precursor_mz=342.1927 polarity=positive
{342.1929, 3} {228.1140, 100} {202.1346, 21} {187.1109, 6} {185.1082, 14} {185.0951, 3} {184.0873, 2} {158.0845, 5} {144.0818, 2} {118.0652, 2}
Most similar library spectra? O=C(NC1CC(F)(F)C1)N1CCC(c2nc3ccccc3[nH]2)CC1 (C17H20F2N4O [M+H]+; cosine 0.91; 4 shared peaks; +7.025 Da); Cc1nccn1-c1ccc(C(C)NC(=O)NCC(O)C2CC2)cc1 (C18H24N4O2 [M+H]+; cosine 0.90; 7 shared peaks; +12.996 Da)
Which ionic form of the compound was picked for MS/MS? [M+H]+
Based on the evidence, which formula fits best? C18H23N5O2
Ring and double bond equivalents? 10
Assigned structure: Cc1nccn1-c1ccc(C(C)NC(=O)NC2CCN(C)C2=O)cc1
Structure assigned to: 1-{1-[4-(2-methyl-1H-imidazol-1-yl)phenyl]ethyl}-3-(1-methyl-2-oxopyrrolidin-3-yl)urea
Instrument: Bruker timsTOF Pro 2
Energy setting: 40 eV
CCS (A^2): 188.9
